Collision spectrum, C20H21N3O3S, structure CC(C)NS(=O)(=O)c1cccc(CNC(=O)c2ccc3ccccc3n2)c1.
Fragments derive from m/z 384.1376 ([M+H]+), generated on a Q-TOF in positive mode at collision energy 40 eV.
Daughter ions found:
235.087 169
212.074 59 C10H14NO2S+
170.027 328 C7H8NO2S+
164.107 106
155.016 173 C7H7O2S+
128.050 999 C9H6N+
91.054 885 C7H7+
79.054 41 C6H7+
Ion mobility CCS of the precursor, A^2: 192.0
